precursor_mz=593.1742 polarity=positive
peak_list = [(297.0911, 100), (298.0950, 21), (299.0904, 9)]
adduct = [2M+H]+
formula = C13H16N2O4S
precursor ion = C26H33N4O8S2+
instrument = Bruker timsTOF Pro 2
collision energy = 20 eV
ccs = 230.0
